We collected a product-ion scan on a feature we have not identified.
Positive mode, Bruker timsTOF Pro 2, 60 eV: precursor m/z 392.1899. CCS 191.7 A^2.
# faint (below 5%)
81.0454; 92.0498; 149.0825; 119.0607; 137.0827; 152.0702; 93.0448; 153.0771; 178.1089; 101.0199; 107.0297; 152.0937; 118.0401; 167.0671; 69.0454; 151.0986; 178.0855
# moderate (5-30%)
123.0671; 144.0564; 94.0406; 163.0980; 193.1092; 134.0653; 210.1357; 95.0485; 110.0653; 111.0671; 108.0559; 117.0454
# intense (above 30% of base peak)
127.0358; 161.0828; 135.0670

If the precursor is [M+H]+, then M = 392.1899 - 1.0073 = 391.1826 Da.
Accurate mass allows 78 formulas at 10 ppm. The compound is C19H23F2N5O2 (+1.6 ppm, 10 rings plus double bonds).
Identify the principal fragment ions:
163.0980 C8H11N4+, loss of C11H13F2NO2
135.0670 C6H7N4+, loss of C13H17F2NO2
127.0358 C7H5F2+, loss of C12H19N5O2
111.0671 C4H7N4+, loss of C15H17F2NO2
108.0559 C5H6N3+, loss of C14H18F2N2O2
95.0485 C6H7O+, loss of C13H17F2N5O
92.0498 C6H6N+, loss of C13H18F2N4O2
Parts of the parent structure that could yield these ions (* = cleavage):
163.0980 *C1CN(c2ccnc(N)n2)CC1*
135.0670 *CN(C*)c1ccnc(N)n1
127.0358 *Cc1cc(F)ccc1F
111.0671 *N(*)c1ccnc(N)n1
Assigned: rac-N-[(3R,4S)-1-(2-aminopyrimidin-4-yl)-4-methoxypyrrolidin-3-yl]-4-(2,5-difluorophenyl)butanamide / C19H23F2N5O2 / COC1CN(c2ccnc(N)n2)CC1NC(=O)CCCc1cc(F)ccc1F
